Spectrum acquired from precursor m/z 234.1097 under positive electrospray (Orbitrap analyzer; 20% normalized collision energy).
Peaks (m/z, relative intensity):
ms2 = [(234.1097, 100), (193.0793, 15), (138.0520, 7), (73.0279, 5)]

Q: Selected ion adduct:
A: [M+Na]+
Q: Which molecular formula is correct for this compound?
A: C11H17NO3
Q: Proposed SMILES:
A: O=C(O)C1CCCN1C(=O)C1CCCC1
